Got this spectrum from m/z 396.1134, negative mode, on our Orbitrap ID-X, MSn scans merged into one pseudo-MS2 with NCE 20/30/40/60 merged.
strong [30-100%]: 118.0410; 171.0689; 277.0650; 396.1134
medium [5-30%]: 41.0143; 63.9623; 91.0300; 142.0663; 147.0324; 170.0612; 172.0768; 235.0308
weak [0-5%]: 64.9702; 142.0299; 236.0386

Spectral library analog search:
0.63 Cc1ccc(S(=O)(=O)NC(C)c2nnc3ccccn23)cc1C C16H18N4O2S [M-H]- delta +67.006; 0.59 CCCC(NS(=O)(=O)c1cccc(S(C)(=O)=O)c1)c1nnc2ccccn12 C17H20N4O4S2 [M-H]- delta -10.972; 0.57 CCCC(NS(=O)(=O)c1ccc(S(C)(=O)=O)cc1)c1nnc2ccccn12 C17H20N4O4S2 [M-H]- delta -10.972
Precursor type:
[M-H]-
Possible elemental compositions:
C19H19N5O3S (-0.5 ppm), C18H27Cl2F2NS (-0.6 ppm), C18H23NO7S (+2.9 ppm); 71 CHNOPSFCl formulas within 5 ppm
Give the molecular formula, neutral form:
C19H19N5O3S
Looking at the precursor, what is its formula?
C19H18N5O3S-
Which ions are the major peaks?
277.0650 C13H13N2O3S-, 171.0689 C11H9NO-, 170.0612 C11H8NO-, 118.0410 C6H4N3-, 63.9623 O2S-
How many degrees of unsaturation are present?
13
Annotation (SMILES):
CC(NS(=O)(=O)c1cc2c3c(c1)CC(=O)N3CCC2)c1nnc2ccccn12
